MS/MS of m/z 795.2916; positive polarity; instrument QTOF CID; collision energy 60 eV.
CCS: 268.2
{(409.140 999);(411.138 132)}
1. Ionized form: [2M+Na]+
2. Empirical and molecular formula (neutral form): C20H23ClN4O2
3. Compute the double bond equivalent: 11
